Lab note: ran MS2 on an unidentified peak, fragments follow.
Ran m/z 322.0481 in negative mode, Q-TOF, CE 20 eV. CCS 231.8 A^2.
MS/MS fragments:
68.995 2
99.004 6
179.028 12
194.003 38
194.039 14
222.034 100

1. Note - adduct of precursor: [M-H]-
2. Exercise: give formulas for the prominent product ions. 222.034 C9H8N3O2S-; 194.039 C8H8N3OS-; 194.003 C7H4N3O2S-; 179.028 C8H7N2OS-
3. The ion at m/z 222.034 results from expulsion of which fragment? C2H3F3O
4. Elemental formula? C11H12F3N3O3S
5. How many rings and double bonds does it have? 6
6. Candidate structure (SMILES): O=C(Nc1nccs1)C1CCCN1C(=O)OCC(F)(F)F
